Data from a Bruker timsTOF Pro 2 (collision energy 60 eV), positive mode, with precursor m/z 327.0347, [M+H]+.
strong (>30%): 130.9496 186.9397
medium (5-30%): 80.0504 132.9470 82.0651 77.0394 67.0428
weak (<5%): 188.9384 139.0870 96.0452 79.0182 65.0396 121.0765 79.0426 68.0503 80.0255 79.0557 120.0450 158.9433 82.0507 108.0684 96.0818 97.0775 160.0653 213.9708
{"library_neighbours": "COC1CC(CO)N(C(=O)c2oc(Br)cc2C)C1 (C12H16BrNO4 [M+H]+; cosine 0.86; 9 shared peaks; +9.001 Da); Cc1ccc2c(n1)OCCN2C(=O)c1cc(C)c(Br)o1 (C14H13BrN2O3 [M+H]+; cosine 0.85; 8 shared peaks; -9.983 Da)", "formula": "C13H15BrN2O3", "precursor_ion": "C13H16BrN2O3+", "smiles": "CCc1noc(C)c1CNC(=O)c1cc(C)c(Br)o1"}
